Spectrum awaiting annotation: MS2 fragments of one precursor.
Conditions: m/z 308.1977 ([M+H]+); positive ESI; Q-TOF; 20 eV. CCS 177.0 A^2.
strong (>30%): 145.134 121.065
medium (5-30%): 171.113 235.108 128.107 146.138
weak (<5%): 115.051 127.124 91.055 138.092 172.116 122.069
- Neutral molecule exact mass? 307.1896
- Which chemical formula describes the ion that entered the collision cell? C16H26N3O3+
- Fragment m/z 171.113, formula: C8H15N2O2+
- Name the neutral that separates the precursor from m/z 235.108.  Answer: C4H11N
- Marker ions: 91.055 = benzyl/tropylium
- Predicted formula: C16H25N3O3
- Which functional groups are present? amide; methoxy; urea; benzene ring
- SMILES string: CC(CC)NC(=O)CCNC(=O)NCc1ccccc1OC
